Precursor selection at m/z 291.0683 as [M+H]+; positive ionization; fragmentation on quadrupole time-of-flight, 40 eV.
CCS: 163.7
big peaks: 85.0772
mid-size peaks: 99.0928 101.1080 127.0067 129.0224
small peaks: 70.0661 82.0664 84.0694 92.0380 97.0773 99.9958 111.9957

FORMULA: C10H15ClN4O2S
SMILES: CC1CNCCN1S(=O)(=O)c1cc(Cl)cnc1N
